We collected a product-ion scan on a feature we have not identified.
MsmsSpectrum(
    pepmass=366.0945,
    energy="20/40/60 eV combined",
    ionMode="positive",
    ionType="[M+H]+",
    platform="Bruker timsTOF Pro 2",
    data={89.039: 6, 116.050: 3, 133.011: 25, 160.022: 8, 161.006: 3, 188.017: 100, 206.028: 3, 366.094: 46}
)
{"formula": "C16H19N3O3S2", "smiles": "c1(C(=O)N2CCN(S(C)(=O)=O)C(C)C2)ncsc1-c1ccccc1"}
